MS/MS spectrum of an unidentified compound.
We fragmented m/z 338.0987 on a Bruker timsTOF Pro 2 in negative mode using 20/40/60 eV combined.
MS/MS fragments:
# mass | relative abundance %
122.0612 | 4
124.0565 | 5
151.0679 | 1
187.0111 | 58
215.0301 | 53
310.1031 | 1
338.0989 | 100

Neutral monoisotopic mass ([M-H]-): 338.0987 + 1.0073 = 339.1060 Da
Only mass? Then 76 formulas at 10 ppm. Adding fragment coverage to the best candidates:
C13H12F3N7O +1.3 ppm, 100%
C15H18FN3O3S +2.0 ppm, 100%
C15H21N3O2S2 -4.5 ppm, 100%
C11H18FN3O8 -5.4 ppm, 100%
C18H17N3O2S +5.4 ppm, 100%
The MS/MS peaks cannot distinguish C15H18FN3O3S from C13H12F3N7O. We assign C15H18FN3O3S (+2.0 ppm error, RDBE 8).
My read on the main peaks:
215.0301 C8H8FN2O2S-, loss of C7H9NO
187.0111 C7H6FNO2S-, loss of C8H11N2O
124.0565 C7H7FN-, loss of C8H10N2O3S
122.0612 C7H8NO-, loss of C8H9FN2O2S
Rough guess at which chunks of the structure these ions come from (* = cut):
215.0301 *CNCc1ccc(S(N)(=O)=O)cc1F
187.0111 *Cc1ccc(S(N)(=O)=O)cc1F
124.0565 *NCc1ccc(*)cc1F
122.0612 *c1noc2c1CCCC2
Compound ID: 3-fluoro-4-({[(4,5,6,7-tetrahydro-1,2-benzoxazol-3-yl)methyl]amino}methyl)benzene-1-sulfonamide; molecular formula C15H18FN3O3S; SMILES NS(=O)(=O)c1ccc(CNCc2noc3c2CCCC3)c(F)c1
